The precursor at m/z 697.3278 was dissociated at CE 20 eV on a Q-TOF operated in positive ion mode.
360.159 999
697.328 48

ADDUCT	[2M+Na]+
FORMULA	C18H24FNO4
PRECURSOR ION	C36H48F2N2NaO8+
FRAGMENTS	360.159 C18H24FNNaO4+
RDBE	7
